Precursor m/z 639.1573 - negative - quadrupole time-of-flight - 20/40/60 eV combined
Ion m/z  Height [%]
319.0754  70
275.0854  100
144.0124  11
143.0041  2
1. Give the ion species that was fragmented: [2M-H]-
2. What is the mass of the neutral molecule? 320.0831
3. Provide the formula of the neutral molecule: C15H16N2O4S
4. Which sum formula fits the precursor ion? C30H31N4O8S2-
5. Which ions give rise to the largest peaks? 144.0124 C5H6NO2S-
6. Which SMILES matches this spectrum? Cn1cc(S(=O)(=O)N2CCc3ccccc3C2)cc1C(=O)O
